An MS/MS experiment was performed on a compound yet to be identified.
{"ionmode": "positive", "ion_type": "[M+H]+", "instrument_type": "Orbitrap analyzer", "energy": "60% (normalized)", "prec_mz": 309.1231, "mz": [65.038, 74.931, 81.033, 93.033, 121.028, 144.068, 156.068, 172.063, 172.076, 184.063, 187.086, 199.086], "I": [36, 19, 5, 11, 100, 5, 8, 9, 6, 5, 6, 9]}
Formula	C18H16N2O3
Smiles	COc1ccc(-n2ncc3c2CC(c2ccco2)CC3=O)cc1
